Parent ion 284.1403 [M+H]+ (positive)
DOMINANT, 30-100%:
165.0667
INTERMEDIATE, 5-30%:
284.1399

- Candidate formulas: C16H17N3O2 (+3.3 ppm), C13H21ClF3N (+5.5 ppm), C12H23ClFNO3 (-7.2 ppm), C13H21N3O2S (-8.6 ppm), C11H15F2N7 (-9.5 ppm); 20 CHNOPSFCl formulas within 10 ppm
- Formula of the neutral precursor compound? C16H17N3O2
- Which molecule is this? 3-(5-cyclopropyl-1,3,4-oxadiazol-2-yl)-1-(2,3-dihydro-1H-indol-1-yl)propan-1-one
- Annotated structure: O=C(CCc1nnc(C2CC2)o1)N1CCc2ccccc21
- Which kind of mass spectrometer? Bruker timsTOF Pro 2
- CE: 20 eV
- Collision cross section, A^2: 169.3
